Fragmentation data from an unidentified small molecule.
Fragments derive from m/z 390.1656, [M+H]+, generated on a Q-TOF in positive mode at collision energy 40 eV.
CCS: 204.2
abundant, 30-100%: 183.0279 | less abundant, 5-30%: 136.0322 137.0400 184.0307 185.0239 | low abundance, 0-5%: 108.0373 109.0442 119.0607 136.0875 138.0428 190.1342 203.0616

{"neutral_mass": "389.1573", "precursor_ion": "C20H25FN3O2S+", "fragments": "183.0279 C9H8FOS+; 137.0400 C8H6FO+", "diagnostic_ions": "109.0442 = fluorobenzyl", "formula": "C20H24FN3O2S", "rdbe": "10", "groups": "amide, thioether, benzene ring, pyrazole, aryl fluoride", "smiles": "CSCc1cc(C(=O)NC2CCOC2c2cnn(CC3CC3)c2)ccc1F"}
